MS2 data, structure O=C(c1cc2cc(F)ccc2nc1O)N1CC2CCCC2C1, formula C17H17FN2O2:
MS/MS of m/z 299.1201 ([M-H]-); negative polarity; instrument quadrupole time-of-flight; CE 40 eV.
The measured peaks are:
++ (5-30%): 133.0331, 134.0409, 161.0283, 190.0315, 261.1044
+++ (30-100%): 162.0362, 299.1212
CCS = 171.8
